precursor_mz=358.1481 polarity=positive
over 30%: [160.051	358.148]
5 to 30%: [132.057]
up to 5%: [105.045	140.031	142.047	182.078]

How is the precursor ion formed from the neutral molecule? [M+H]+. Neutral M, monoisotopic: 357.1401. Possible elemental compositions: C12H25ClFN5O2S (+1.9 ppm), C18H17F2N5O (+2.0 ppm), C12H19N7O6 (+3.2 ppm); 66 CHNOPSFCl formulas within 10 ppm. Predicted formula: C18H17F2N5O. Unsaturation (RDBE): 12. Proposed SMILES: Cc1ccn2ncc(C(=O)NC3CCN(c4ccc(F)cc4F)C3)c2n1. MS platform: Bruker timsTOF Pro 2. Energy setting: stepped 20/40/60 eV. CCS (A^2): 183.1.
